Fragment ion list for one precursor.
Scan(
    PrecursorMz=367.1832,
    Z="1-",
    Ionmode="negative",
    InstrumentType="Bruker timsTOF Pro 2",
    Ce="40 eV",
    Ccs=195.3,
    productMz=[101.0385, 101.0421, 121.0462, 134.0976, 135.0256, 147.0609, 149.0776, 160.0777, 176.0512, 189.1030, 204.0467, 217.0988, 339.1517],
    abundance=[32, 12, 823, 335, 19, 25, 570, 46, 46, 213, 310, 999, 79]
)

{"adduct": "[M-H]-", "formula": "C22H25FN2O2", "smiles": "Cc1cc(C)c(NC(=O)CNC(=O)C2(c3cccc(F)c3)CCC2)c(C)c1", "name": "2-{[1-(3-fluorophenyl)cyclobutyl]formamido}-N-(2,4,6-trimethylphenyl)acetamide"}
